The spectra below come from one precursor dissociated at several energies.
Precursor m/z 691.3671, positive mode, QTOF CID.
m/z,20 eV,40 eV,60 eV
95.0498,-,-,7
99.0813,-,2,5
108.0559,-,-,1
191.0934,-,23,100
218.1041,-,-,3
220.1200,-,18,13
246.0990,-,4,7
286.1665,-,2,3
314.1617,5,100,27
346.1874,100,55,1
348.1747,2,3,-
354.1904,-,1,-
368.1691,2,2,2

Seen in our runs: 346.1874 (C17H24N5O3+) tops the low-energy scan, 191.0934 (C9H11N4O+) tops the high-energy scan.
Question: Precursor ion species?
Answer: [2M+H]+
Question: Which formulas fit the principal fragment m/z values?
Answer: 346.1874 C17H24N5O3+, 314.1617 C16H20N5O2+, 220.1200 C10H14N5O+, 191.0934 C9H11N4O+
Question: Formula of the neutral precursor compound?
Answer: C17H23N5O3
Question: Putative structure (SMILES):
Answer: COC1(C(=O)N2CC(C)(c3nnc(-c4cn(C)cn4)o3)C2)CCCC1
